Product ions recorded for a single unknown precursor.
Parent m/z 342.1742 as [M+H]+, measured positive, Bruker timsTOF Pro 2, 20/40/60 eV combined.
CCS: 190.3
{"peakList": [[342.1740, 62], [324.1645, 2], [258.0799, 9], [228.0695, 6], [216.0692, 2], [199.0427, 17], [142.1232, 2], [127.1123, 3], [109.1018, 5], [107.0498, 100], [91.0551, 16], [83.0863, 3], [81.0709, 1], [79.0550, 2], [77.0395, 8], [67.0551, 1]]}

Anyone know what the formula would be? C17H27NO4S
Which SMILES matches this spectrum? c1cc(CNC2COCC2CC(C)C)ccc1S(=O)(=O)CCO
Record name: 2-[4-({[4-(2-methylpropyl)oxolan-3-yl]amino}methyl)benzenesulfonyl]ethan-1-ol
